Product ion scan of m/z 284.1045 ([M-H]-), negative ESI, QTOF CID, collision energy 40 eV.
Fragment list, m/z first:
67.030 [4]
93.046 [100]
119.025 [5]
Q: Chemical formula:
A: C15H15N3O3
Q: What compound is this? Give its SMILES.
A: COC(=O)c1ccc(C)c(NC(=O)Cc2cncnc2)c1
Q: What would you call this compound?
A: methyl 4-methyl-3-[2-(pyrimidin-5-yl)acetamido]benzoate
